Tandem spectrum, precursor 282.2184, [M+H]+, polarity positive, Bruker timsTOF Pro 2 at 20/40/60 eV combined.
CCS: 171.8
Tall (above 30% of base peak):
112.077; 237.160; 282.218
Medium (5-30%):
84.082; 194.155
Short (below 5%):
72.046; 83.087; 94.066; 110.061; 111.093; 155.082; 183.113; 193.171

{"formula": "C15H27N3O2", "smiles": "C1CN(C(=O)N(C)C)CCC1C(=O)NC1CCCCC1"}
